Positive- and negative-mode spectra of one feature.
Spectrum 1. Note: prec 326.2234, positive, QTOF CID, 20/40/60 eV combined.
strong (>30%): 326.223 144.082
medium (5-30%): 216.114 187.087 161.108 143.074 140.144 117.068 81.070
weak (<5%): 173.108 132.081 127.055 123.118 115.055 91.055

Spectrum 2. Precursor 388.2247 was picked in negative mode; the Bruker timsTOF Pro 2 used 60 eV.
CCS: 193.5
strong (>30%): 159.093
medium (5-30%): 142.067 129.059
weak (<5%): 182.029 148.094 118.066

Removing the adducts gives 343.2267 from 326.2234 as [M+H-H2O]+, 343.2265 from 388.2247 as [M+HCOO]-.
Formula	C20H29N3O2
Fragments	from the [M+HCOO]- precursor, 159.093 C10H11N2-, 142.067 C10H8N-, 129.059 C9H7N-, 118.066 C8H8N-
Smiles	CC(O)(CNC(=O)NCCc1c[nH]c2ccccc12)C1CCCCC1
